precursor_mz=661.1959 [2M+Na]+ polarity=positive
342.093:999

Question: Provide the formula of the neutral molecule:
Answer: C14H16F3NO4
Question: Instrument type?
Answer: Bruker timsTOF Pro 2
Question: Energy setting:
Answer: 20/40/60 eV combined
Question: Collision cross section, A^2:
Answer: 231.5
